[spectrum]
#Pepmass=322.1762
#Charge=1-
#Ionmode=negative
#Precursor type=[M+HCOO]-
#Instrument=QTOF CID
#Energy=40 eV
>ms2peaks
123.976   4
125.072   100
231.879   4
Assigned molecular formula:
C15H23N3O2
Best-matching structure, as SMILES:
O=C(NC1CC12CCCCC2)N1CC(=O)N(C2CC2)C1
